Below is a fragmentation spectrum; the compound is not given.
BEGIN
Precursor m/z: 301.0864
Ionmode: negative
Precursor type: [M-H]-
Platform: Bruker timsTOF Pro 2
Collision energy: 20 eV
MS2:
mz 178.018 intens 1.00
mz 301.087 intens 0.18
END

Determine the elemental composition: C15H15ClN4O
Structural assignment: Cc1noc(C)c1C(C)Nc1cnc2cc(Cl)ccc2n1
Putative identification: 6-chloro-N-[1-(3,5-dimethyl-1,2-oxazol-4-yl)ethyl]quinoxalin-2-amine
